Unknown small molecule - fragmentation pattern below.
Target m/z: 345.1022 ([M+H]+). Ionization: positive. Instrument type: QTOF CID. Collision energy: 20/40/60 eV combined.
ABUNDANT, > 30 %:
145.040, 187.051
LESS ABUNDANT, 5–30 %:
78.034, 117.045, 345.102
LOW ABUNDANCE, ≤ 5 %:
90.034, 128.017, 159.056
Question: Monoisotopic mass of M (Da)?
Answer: 344.0943
Question: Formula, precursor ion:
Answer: C16H17N4O3S+
Question: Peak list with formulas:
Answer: 187.051 C10H7N2O2+; 145.040 C8H5N2O+; 78.034 C5H4N+
Question: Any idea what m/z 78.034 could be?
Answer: C5H4N+
Question: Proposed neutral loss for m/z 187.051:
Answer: C6H10N2OS
Question: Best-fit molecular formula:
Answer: C16H16N4O3S
Question: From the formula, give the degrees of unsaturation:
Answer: 11
Question: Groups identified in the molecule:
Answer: amide; methoxy; pyridine
Question: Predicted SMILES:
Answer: COc1cc(CN(C)C(=O)c2c(-c3ccccn3)noc2C)sn1
